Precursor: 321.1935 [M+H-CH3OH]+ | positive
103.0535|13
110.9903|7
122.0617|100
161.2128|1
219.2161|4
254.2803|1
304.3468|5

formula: C17H28N4O4
smiles: COCC1(CC(=O)NCC2CC(c3nn(C)c(=O)n3C)CC2O)CC1
instrument: Bruker timsTOF Pro 2
collision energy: 60 eV
ccs: 173.3
